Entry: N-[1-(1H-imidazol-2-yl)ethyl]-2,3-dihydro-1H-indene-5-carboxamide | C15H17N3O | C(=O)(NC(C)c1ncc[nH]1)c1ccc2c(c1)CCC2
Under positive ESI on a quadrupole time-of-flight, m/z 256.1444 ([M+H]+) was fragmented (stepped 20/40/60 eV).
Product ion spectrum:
strong (>30%): 145.066 [C10H9O+] 95.061 [C5H7N2+] 115.055 [C9H7+] 117.070 [C9H9+]
medium (5-30%): 91.055 [C7H7+] 162.092 [C10H12NO+] 256.145 [C15H18N3O+] 119.086 [C9H11+]
Ion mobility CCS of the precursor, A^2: 166.7
